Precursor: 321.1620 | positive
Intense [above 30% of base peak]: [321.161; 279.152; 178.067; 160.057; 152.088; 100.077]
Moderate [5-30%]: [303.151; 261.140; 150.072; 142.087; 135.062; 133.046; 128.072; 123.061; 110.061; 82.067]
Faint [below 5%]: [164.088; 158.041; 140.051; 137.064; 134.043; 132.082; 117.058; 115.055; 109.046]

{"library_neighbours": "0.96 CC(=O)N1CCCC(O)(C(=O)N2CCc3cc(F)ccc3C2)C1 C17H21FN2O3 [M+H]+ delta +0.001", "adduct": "[M+H]+", "formula": "C17H21FN2O3", "neutral_losses": "C2H2O (ketene) to 279.152", "groups": "amide; alcohol; benzene ring; piperidine; aryl fluoride", "smiles": "c1ccc(F)c2c1CCN(C(=O)C1(O)CCCN(C(C)=O)C1)C2", "name": "1-[3-(8-fluoro-1,2,3,4-tetrahydroisoquinoline-2-carbonyl)-3-hydroxypiperidin-1-yl]ethan-1-one", "instrument": "Bruker timsTOF Pro 2", "collision_energy": "stepped 20/40/60 eV", "ccs": "170.7"}
